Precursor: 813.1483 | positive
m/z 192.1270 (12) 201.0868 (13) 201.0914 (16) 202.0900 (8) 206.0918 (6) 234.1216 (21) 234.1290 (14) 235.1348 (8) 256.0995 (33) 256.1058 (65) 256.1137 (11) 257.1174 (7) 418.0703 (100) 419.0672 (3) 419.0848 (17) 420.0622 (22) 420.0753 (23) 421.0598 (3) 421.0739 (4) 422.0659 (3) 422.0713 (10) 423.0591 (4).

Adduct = [2M+Na]+
Neutral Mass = 395.0803
Formula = C18H19Cl2N3O3
Smiles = CC(Oc1cccc(Cl)c1Cl)C(=O)Nc1ccc(N2CCOCC2)cn1
Instrument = Bruker timsTOF Pro 2
Collision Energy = 60 eV
Ccs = 286.9
